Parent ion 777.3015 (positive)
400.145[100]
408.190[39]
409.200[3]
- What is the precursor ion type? [2M+Na]+
- Best-fit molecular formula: C19H21F2N3O3
- Instrument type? Bruker timsTOF Pro 2
- Energy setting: 40 eV
- Collision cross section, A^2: 271.8
